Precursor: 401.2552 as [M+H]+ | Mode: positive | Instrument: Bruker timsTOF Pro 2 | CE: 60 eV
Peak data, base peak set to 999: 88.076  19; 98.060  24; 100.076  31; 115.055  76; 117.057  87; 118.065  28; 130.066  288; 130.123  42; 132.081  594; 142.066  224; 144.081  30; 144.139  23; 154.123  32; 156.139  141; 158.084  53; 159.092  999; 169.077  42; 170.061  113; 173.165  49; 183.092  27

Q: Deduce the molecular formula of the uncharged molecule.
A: C22H32N4O3
Q: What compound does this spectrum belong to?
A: 2-acetamido-3-(1H-indol-3-yl)-N-{[4-(2-methylpropyl)morpholin-2-yl]methyl}propanamide
Q: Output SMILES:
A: CC(=O)NC(Cc1c[nH]c2ccccc12)C(=O)NCC1CN(CC(C)C)CCO1
